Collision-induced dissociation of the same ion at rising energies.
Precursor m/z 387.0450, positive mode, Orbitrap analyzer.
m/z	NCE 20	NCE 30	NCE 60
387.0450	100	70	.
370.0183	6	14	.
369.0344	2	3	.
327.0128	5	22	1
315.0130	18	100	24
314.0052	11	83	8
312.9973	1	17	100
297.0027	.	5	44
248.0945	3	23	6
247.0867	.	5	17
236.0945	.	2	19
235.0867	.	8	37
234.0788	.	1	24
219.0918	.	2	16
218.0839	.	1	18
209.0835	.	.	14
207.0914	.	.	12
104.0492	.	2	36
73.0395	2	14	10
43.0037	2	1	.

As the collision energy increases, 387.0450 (C17H16BrN4O2+) gives way to 312.9973 (C15H10BrN2O+) as the dominant ion.
Which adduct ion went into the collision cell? [M+H]+
Which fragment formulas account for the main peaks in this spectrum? 370.0183 C17H13BrN3O2+; 327.0128 C16H12BrN2O+; 315.0130 C15H12BrN2O+; 314.0052 C15H11BrN2O+; 312.9973 C15H10BrN2O+; 297.0027 C15H10BrN2+; 248.0945 C16H12N2O+; 247.0867 C16H11N2O+
Best-fit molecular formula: C17H15BrN4O2
Molecular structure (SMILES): NNC(=O)COc1ccc(Br)cc1-c1ccnn1-c1ccccc1
